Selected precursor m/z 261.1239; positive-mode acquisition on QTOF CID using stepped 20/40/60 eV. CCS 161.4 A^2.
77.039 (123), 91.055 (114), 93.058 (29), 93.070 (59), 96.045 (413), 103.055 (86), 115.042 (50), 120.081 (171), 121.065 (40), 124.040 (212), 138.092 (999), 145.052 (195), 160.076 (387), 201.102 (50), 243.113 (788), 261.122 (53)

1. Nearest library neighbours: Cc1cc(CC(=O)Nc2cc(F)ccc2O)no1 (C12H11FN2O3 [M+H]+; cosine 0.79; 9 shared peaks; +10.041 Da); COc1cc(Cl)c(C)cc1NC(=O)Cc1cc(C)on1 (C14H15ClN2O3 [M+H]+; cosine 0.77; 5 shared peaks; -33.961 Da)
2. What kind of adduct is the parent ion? [M+H]+
3. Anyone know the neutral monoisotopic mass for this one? 260.1161
4. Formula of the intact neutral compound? C14H16N2O3
5. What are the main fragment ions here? 243.113 C14H15N2O2+, 138.092 C8H12NO+, 96.045 C5H6NO+
6. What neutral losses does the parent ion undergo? H2O (water) to 243.113
7. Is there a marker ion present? 91.055 = benzyl/tropylium; 77.039 = phenyl
8. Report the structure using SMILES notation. C(=O)(Cc1cc(C)on1)Nc1cc(CC)ccc1O
